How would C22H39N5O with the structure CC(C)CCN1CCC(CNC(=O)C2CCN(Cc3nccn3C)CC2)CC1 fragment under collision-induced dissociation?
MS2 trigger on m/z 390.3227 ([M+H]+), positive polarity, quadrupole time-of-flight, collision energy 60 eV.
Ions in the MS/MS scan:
High at m/z 166.159 [C11H20N+]; 126.092 [C7H12NO+]; 95.061 [C5H7N2+].
Mid at m/z 168.176 [C11H22N+]; 110.097 [C7H12N+]; 108.081 [C7H10N+]; 98.097 [C6H12N+]; 96.081 [C6H10N+]; 93.057 [C6H7N+].
Low at m/z 70.065 [C4H8N+].
Collision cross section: 195.3
